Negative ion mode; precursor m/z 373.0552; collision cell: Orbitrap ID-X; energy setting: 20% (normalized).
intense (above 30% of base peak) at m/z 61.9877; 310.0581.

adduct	[M+Cl]-
neutral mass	338.0856
candidate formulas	C16H19ClN2O2S (+0.7 ppm), C13H23Cl2F3S (+2.5 ppm), C25H10N2 (+4.1 ppm); 53 CHNOPSFCl formulas within 5 ppm
formula	C16H19ClN2O2S
precursor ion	C16H19Cl2N2O2S-
